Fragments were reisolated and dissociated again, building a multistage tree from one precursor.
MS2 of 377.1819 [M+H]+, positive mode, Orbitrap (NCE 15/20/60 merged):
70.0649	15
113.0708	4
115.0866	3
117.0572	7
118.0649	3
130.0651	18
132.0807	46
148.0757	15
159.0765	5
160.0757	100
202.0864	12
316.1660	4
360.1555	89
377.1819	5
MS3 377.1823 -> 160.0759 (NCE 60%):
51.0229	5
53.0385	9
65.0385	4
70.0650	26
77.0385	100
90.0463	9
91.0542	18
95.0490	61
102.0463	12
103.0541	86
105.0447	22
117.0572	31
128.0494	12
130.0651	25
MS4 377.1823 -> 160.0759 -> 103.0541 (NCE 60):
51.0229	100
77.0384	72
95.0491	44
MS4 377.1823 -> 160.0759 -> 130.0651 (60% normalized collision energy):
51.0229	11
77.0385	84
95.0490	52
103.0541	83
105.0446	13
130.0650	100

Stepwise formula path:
C18H25N4O5+ -(C8H15N3O4)-> C10H10NO+ -(C2H3NO)-> C8H7+
C18H25N4O5+ -(C8H15N3O4)-> C10H10NO+ -(CH2O)-> C9H8N+
{"formula": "C18H24N4O5", "smiles": "COc1cccc2ccn(CCC(=O)NC(CCCNC(N)=O)C(=O)O)c12"}
